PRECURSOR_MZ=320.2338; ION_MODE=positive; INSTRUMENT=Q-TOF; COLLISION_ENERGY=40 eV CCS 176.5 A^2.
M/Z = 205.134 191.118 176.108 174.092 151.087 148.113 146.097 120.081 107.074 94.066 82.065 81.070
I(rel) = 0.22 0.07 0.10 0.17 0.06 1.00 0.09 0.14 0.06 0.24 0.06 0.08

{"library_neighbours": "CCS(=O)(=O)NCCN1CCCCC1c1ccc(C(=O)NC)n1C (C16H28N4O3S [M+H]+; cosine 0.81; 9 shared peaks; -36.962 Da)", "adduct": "[M+H]+", "formula": "C18H29N3O2", "fragments": "205.134 C12H17N2O+, 148.113 C10H14N+, 94.066 C6H8N+", "rdbe": "6", "groups": "amide, tertiary amine, piperidine", "smiles": "CNC(=O)c1ccc(C2CCCCN2CC2CCCCO2)n1C"}
